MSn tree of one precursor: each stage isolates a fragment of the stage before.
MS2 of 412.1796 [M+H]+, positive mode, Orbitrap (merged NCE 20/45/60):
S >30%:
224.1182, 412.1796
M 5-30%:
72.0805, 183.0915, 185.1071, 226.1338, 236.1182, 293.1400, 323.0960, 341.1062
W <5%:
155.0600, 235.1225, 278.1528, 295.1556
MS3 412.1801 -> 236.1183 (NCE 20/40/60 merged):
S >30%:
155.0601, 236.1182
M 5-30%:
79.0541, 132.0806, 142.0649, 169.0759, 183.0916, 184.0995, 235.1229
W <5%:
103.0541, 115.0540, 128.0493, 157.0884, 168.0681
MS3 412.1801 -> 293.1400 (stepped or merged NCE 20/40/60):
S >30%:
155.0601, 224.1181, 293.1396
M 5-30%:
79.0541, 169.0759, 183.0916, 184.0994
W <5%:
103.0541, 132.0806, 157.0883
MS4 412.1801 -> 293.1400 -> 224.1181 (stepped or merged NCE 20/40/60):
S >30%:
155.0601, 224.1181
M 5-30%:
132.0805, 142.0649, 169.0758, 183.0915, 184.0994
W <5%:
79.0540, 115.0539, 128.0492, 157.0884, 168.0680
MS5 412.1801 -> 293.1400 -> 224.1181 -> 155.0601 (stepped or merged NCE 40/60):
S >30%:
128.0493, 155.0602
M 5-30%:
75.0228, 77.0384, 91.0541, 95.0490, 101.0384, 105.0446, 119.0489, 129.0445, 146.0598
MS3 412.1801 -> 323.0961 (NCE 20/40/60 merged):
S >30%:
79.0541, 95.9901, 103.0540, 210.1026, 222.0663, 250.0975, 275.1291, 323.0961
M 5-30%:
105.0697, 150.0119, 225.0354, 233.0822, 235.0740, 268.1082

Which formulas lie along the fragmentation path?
C21H26N5O2S+ -(C4H11NO)-> C17H15N4OS+
1. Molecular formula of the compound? C21H25N5O2S
2. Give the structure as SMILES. CCc1ccc(-c2ccc(-n3nc(C)c(S(=O)(=O)N4CCCC4)c3C)nn2)cc1
3. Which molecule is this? 3-[3,5-DIMETHYL-4-(PYRROLIDINE-1-SULFONYL)-1H-PYRAZOL-1-YL]-6-(4-ETHYLPHENYL)PYRIDAZINE
